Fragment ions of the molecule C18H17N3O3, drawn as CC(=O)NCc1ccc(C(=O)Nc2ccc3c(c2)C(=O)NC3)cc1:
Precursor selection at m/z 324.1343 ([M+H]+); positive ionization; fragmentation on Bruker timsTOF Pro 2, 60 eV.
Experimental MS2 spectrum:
77.0386  3 C6H5+
79.0543  4 C6H7+
89.0390  47 C7H5+
90.0468  100 C7H6+
105.0340  5 C7H5O+
106.0657  10 C7H8N+
107.0496  2 C7H7O+
118.0418  32
119.0495  17 C8H7O+
134.0604  8 C8H8NO+
176.0699  4 C10H10NO2+
177.0692  2
179.0742  3 C13H9N+
180.0814  6 C13H10N+
181.0880  3
193.0893  16 C14H11N+
237.1028  7 C15H13N2O+
